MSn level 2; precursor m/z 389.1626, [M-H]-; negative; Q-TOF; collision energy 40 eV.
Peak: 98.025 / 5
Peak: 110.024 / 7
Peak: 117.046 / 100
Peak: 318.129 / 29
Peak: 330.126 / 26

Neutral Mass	390.1692
Formula	C22H22N4O3
Precursor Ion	C22H21N4O3-
Fragments	330.126 C20H16N3O2-; 117.046 C7H5N2-; 110.024 C5H4NO2-; 98.025 C4H4NO2-
Smiles	O=C(CC1CCC(=O)NC1=O)NCc1cccc(Cn2cnc3ccccc32)c1
